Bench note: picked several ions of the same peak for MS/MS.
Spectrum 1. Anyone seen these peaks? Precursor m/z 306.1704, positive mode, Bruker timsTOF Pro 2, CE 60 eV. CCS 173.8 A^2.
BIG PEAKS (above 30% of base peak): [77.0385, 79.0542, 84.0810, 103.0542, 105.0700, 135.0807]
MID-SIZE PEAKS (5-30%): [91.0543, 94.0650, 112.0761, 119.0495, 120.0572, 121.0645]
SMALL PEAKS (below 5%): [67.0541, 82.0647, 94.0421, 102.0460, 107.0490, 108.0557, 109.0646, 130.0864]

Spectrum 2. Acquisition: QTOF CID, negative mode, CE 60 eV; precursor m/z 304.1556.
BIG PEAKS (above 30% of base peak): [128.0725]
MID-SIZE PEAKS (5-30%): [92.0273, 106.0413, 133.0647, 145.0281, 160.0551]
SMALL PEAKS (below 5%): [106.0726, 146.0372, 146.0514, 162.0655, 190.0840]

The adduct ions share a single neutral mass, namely 305.1631 from 306.1704 as [M+H]+, 305.1629 from 304.1556 as [M-H]-.
{"formula": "C17H23NO4", "fragments": "from the [M+H]+ precursor, 135.0807 C9H11O+; 105.0700 C8H9+; 103.0542 C8H7+; 79.0542 C6H7+; 77.0385 C6H5+", "smiles": "COc1cccc(C(C)CC(=O)N2CCC(C(=O)O)CC2)c1", "name": "1-[3-(3-methoxyphenyl)butanoyl]piperidine-4-carboxylic acid"}
